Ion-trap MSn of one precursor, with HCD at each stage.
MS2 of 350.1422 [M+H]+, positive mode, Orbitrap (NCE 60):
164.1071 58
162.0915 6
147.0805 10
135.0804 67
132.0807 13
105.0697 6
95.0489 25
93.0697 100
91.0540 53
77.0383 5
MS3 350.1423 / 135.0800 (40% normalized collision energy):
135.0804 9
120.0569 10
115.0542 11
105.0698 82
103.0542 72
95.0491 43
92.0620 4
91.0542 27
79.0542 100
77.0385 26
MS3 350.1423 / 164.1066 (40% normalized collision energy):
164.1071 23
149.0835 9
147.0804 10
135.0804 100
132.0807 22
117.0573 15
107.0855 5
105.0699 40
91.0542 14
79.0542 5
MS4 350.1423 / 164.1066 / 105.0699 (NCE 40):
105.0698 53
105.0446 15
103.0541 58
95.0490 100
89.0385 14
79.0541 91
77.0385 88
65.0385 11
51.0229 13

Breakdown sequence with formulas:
C18H24NO4S+, minus C9H13NO3S gives C9H11O+
C18H24NO4S+, minus C8H10O3S gives C10H14NO+, minus C2H5NO gives C8H9+
So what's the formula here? C18H23NO4S. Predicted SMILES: COc1cccc2c1CCN(C(=O)C1CC13CCS(=O)(=O)CC3)C2.
